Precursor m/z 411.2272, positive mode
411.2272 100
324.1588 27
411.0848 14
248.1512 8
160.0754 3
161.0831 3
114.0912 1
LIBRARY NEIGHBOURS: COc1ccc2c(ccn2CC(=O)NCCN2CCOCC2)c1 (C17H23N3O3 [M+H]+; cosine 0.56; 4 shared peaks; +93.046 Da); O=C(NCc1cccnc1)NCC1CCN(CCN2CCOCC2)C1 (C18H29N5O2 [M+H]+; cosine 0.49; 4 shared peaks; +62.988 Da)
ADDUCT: [M+H]+
FORMULA: C24H30N2O4
FRAGMENTS: 324.1588 C20H22NO3+, 248.1512 C14H20N2O2+, 160.0754 C10H10NO+
GROUPS: amide; tertiary amine; benzene ring; morpholine
SMILES: CC1(C)Cc2cccc(OCc3ccc(C(=O)NCCN4CCOCC4)cc3)c2O1
INSTRUMENT: Orbitrap ID-X
COLLISION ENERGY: NCE 20%
